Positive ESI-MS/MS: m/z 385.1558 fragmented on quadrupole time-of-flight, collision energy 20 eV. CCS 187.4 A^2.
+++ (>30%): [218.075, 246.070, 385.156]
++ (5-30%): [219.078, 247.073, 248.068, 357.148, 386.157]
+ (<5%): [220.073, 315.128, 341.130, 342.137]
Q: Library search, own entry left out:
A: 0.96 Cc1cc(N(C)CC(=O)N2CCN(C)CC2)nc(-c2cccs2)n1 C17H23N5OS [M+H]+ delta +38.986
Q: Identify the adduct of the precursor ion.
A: [M+H]+
Q: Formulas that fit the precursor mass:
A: C17H20N8OS (+1.2 ppm), C18H25ClF4O2 (+1.6 ppm), C10H25N8O4PS (+7.3 ppm), C11H24F4N4O4S (+8.0 ppm); 111 CHNOPSFCl formulas within 10 ppm
Q: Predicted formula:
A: C17H20N8OS
Q: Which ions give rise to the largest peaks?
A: 341.130 C15H17N8S+; 246.070 C12H12N3OS+; 218.075 C11H12N3S+
Q: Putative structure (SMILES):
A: Cc1cc2c(N3CCCC3C(=O)N3CCC(c4nn[nH]n4)C3)ncnc2s1
